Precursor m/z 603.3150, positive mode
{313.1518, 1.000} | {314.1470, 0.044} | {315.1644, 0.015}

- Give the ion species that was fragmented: [2M+Na]+
- Best-fit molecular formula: C16H22N2O3
- Parent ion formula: C32H44N4NaO6+
- Fragment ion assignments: 313.1518 C16H22N2NaO3+
- Which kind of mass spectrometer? Bruker timsTOF Pro 2
- Energy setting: 20/40 eV combined
- CCS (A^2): 263.1
